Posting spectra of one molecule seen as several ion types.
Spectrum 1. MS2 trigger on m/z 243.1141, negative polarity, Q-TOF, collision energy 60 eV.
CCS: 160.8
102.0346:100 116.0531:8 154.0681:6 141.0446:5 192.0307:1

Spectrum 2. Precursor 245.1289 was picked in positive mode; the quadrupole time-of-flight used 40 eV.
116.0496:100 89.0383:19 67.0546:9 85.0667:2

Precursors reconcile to 244.1214 from 243.1141 as [M-H]-, 244.1216 from 245.1289 as [M+H]+.
{"formula": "C14H16N2O2", "fragments": "from the [M-H]- precursor, 154.0681 C11H8N-; 116.0531 C8H6N-; 102.0346 C7H4N-", "smiles": "N#Cc1ccc(CNC(=O)C2CCOCC2)cc1"}
